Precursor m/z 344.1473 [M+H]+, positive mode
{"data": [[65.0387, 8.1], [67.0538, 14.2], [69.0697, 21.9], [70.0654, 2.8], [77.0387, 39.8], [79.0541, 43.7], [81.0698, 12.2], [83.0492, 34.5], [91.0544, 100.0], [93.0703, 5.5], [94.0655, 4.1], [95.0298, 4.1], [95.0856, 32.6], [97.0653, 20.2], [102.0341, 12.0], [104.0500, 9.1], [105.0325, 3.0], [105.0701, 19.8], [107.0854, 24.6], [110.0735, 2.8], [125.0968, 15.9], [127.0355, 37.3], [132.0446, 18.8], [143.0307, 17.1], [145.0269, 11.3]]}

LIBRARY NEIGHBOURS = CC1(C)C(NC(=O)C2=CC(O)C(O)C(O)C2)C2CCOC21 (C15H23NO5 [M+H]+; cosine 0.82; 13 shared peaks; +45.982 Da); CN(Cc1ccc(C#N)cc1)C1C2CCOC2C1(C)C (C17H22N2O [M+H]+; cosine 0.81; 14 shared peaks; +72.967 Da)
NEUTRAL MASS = 343.1395
FORMULA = C17H20F3NO3
GROUPS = amide; benzene ring; trifluoromethyl
SMILES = CC1(C)C(NC(=O)COc2ccccc2C(F)(F)F)C2CCOC21
INSTRUMENT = Bruker timsTOF Pro 2
COLLISION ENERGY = 60 eV
CCS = 171.1
